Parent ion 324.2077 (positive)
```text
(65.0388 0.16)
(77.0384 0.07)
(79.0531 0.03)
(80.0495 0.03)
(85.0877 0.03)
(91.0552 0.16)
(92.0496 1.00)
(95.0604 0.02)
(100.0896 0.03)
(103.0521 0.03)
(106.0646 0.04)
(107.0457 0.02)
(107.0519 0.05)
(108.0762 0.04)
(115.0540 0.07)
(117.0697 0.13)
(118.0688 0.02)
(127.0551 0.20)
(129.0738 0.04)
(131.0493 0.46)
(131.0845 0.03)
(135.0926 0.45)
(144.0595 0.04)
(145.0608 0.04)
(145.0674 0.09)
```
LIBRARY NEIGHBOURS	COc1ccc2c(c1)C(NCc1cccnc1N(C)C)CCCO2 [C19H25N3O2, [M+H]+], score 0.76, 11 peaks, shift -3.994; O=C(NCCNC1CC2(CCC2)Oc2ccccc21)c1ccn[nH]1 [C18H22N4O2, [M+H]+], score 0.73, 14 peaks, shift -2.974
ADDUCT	[M+H]+
CANDIDATE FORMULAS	C20H25N3O (+2.0 ppm), C18H30NO2P (-3.1 ppm), C19H30ClNO (-3.6 ppm), C14H27F2N3O3 (-5.0 ppm), C16H31ClFNO2 (-7.2 ppm); 16 CHNOPSFCl formulas within 10 ppm
FORMULA	C20H25N3O
SMILES	CN(C)c1ncccc1CNC1CC2(CCC2)Oc2ccccc21
INSTRUMENT	Bruker timsTOF Pro 2
COLLISION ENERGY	60 eV
CCS	173.3
